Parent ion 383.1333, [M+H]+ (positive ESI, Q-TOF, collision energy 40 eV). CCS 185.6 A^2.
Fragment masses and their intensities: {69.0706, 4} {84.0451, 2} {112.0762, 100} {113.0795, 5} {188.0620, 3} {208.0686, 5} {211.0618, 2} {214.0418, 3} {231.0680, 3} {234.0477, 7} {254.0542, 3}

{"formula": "C17H17F3N4O3", "smiles": "O=C(Nc1cnn(-c2ccccc2)c1C(F)(F)F)NC1CCC(C(=O)O)C1"}
